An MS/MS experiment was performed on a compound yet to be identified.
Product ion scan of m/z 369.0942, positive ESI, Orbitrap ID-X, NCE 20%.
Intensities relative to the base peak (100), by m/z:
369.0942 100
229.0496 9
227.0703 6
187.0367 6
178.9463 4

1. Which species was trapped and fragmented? [M+Na]+
2. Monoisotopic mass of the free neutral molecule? 346.1053
3. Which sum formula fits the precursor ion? C18H18NaO7+
4. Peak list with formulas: 227.0703 C14H11O3+; 187.0367 C9H8NaO3+
5. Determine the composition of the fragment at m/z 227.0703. C14H11O3+
6. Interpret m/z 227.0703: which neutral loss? C4H7NaO4
7. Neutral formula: C18H18O7
8. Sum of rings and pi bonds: 10
9. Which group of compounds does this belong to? Benzophenones
10. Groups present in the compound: ester, ketone, phenol, methoxy, benzene ring
11. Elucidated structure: Cc1cc(O)c(C(=O)c2c(OC)cc(O)cc2C(=O)OC)c(OC)c1
12. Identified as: Monomethylsulochrin
